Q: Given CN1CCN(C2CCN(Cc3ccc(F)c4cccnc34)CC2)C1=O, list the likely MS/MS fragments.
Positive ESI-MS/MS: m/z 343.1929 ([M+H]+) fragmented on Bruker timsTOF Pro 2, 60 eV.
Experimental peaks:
(133.0454 11);
(134.0408 7);
(140.0499 7);
(159.0481 5);
(160.0563 100)
